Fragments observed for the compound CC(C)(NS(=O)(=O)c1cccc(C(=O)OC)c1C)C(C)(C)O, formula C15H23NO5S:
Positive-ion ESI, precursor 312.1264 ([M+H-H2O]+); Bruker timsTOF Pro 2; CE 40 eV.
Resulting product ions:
Intense [>30%]: m/z 91.0546 [C7H7+] 149.0602 [C9H9O2+]
Moderate [5-30%]: m/z 77.0387 [C6H5+] 83.0863 [C6H11+] 106.0413 [C7H6O+] 117.0341 [C8H5O+] 119.0495 [C8H7O+] 121.0652 [C8H9O+] 134.0364 [C8H6O2+]
Faint [<5%]: m/z 93.0701 [C7H9+]
Collision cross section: 170.5
